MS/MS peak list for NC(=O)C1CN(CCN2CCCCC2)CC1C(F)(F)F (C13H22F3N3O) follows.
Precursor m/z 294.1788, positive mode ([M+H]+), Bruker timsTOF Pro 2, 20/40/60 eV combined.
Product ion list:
30-100%	112.1124 294.1795
5-30%	164.0689 209.0904
0-5%	84.0806
